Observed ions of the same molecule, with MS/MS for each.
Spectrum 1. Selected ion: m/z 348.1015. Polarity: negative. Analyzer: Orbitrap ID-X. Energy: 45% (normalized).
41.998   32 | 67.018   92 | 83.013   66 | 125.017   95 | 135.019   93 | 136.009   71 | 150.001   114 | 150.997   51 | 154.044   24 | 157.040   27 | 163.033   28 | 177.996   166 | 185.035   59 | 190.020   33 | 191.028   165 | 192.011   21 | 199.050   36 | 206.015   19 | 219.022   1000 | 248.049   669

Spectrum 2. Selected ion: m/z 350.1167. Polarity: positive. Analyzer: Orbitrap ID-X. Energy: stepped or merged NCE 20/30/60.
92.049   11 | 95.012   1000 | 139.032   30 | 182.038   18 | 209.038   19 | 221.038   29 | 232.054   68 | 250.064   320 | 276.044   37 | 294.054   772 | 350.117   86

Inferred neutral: 349.1088 from 348.1015 as [M-H]-; 349.1094 from 350.1167 as [M+H]+
formula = C16H19N3O4S
fragments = from the [M+H]+ precursor, 294.054 C12H12N3O4S+, 276.044 C12H10N3O3S+, 250.064 C11H12N3O2S+, 232.054 C11H10N3OS+, 95.012 C5H3O2+
smiles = CC(C)(C)OC(=O)N1CCc2nc(NC(=O)c3ccoc3)sc2C1
